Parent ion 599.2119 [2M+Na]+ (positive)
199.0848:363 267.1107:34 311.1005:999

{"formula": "C15H16N2O4", "rdbe": "9", "smiles": "c1ccc(NC(=O)C2(C(=O)O)CC2)cc1NC(=O)C1CC1", "name": "1-[(3-cyclopropaneamidophenyl)carbamoyl]cyclopropane-1-carboxylic acid", "instrument": "Bruker timsTOF Pro 2", "collision_energy": "20/40/60 eV combined", "ccs": "235.0"}
